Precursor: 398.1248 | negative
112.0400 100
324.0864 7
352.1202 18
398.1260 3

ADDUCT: [M+HCOO]-
NEUTRAL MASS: 353.1255
FORMULA: C15H20ClN5O3
PRECURSOR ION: C16H21ClN5O5-
FRAGMENTS: 352.1202 C15H19ClN5O3-; 324.0864 C13H15ClN5O3-; 112.0400 C5H6NO2-
SMILES: CCOc1nc(N2CC(N3CC(C(=O)NC)CC3=O)C2)ncc1Cl
INSTRUMENT: Bruker timsTOF Pro 2
COLLISION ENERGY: 20 eV
CCS: 194.5
